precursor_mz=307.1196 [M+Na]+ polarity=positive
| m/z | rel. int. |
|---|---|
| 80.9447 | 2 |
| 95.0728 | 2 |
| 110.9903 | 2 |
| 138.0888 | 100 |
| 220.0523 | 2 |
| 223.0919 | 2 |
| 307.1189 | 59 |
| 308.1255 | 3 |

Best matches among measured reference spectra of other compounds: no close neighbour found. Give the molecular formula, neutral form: C12H20N4O2S. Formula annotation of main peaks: 138.0888 C6H13NNaO+. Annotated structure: C(C)(C)c1nsc(NC(=O)N(C)CC2CC(O)C2)n1. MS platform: Bruker timsTOF Pro 2. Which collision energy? stepped 20/40/60 eV. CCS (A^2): 171.5.
